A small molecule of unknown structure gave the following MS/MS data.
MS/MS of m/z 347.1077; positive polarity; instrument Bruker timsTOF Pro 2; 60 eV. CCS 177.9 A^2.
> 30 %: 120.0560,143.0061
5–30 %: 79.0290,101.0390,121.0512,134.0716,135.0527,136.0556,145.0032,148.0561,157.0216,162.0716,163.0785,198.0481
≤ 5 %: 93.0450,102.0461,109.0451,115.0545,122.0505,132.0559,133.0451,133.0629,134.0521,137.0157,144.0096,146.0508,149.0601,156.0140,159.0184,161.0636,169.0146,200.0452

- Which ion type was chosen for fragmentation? [M+H]+
- So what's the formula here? C17H16ClFN4O
- Tentative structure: Fc1ccc(C2CN(Cc3cn4cccnc4n3)CCO2)c(Cl)c1
